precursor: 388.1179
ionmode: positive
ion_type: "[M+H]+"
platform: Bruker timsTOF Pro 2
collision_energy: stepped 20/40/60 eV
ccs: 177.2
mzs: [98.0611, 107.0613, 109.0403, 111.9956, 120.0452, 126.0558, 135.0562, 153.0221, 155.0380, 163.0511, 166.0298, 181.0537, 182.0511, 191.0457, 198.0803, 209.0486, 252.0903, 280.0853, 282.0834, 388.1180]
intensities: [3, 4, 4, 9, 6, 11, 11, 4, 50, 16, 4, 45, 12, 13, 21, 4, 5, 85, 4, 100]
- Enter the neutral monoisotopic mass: 387.1098
- Candidate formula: C18H18ClN5O3
- Functional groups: amide, pyridine, piperazine, furan, aryl chloride
- Structure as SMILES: O=C(CCc1nc(-c2ccoc2)no1)N1CCN(c2ncccc2Cl)CC1
